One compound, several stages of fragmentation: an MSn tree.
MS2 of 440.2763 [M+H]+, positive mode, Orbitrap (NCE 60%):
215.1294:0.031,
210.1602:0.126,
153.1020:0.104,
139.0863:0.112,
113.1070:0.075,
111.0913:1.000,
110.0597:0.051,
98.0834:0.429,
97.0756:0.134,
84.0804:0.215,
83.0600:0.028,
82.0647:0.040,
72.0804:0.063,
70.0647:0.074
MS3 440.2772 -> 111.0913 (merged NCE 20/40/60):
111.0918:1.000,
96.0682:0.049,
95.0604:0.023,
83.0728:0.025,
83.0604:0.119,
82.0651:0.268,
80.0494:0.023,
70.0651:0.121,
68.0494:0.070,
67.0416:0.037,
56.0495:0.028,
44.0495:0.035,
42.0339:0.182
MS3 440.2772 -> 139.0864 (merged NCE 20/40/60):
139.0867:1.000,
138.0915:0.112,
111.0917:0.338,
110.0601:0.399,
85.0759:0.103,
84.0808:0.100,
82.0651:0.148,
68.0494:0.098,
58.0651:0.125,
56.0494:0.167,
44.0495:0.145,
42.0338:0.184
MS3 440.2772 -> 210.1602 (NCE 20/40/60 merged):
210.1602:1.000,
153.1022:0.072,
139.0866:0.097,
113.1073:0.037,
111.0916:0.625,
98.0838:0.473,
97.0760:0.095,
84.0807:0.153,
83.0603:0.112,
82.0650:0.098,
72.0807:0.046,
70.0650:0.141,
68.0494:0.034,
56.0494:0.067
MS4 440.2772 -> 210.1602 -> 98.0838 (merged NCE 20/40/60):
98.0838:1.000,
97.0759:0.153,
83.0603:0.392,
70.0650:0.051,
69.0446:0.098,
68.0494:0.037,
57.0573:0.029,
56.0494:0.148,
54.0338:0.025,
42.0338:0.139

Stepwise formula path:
C23H34N7O2+ -(C17H23N5O2)-> C6H11N2+
C23H34N7O2+ -(C16H23N5O)-> C7H11N2O+
C23H34N7O2+ -(C12H14N4O)-> C11H20N3O+ -(C6H10NO)-> C5H10N2+
1. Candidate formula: C23H33N7O2
2. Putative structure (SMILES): O=C(CN1CCN(Cc2nc(-c3ccc(N4CCCCC4)nc3)no2)CC1)N1CCCC1
